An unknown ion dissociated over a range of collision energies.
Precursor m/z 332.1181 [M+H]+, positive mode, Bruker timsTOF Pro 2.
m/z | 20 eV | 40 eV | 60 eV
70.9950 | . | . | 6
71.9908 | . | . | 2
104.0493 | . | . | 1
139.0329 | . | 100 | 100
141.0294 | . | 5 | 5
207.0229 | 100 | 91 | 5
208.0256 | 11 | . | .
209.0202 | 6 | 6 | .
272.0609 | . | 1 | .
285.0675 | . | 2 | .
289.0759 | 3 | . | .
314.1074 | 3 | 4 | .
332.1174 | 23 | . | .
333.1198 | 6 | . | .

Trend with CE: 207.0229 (C9H7N2O2S+) dominant early, 139.0329 (C6H7N2S+) dominant late.
fragments	207.0229 C9H7N2O2S+; 139.0329 C6H7N2S+
formula	C15H17N5O2S
smiles	CCCc1cc(NC(=O)c2cnc3sc(C)c(C)n3c2=O)n[nH]1
